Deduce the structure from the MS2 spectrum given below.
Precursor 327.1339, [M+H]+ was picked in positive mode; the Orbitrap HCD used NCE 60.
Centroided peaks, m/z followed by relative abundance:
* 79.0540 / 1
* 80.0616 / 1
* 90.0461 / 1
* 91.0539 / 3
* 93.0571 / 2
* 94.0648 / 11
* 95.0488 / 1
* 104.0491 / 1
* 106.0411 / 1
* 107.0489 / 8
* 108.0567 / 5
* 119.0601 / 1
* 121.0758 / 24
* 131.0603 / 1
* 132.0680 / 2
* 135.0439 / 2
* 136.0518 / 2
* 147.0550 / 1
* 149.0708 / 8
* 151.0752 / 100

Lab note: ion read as [M+H]+, so M = 327.1339 - 1.0073 = 326.1266 Da.
Mass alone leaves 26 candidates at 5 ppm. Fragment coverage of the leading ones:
C18H18N2O4 -0.1 ppm, 100%
C11H18N8O2S -2.2 ppm, 100%
C13H19ClN6O2 +2.5 ppm, 100%
C12H19N6O3P +3.1 ppm, 100%
C15H19FN2O5 -3.6 ppm, 100%
Rather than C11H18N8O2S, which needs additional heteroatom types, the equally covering C18H18N2O4 is selected (-0.1 ppm, RDBE 11).
Annotated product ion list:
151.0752 C9H11O2+, loss of C9H8N2O2
149.0708 C8H9N2O+, loss of C10H10O3
121.0758 C7H9N2+, loss of C11H10O4
108.0567 C7H8O+, loss of C11H11N2O3
107.0489 C7H7O+, loss of C11H12N2O3; hydroxybenzyl
94.0648 C6H8N+, loss of C12H11NO4
Formula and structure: C18H18N2O4; COc1ccc(CC(=O)N2CC(=O)Nc3ccccc32)cc1OC
